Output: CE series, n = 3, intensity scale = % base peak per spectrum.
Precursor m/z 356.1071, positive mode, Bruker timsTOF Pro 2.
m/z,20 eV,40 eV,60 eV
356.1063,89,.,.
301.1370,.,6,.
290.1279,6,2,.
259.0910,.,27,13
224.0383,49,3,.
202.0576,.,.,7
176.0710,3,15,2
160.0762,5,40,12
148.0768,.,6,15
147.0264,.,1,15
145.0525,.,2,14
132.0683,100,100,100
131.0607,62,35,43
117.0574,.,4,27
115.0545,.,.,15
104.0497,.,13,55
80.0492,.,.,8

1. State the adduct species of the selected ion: [M+H]+
2. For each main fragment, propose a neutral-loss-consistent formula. 224.0383 C10H10NO3S+; 160.0762 C10H10NO+; 148.0768 C9H10NO+; 145.0525 C9H7NO+; 132.0683 C8H8N2+; 131.0607 C8H7N2+; 117.0574 C8H7N+; 115.0545 C9H7+
3. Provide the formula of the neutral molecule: C18H17N3O3S
4. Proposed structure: CC1(C)C(=O)Nc2ccc(S(=O)(=O)Nc3cccc4cc[nH]c34)cc21
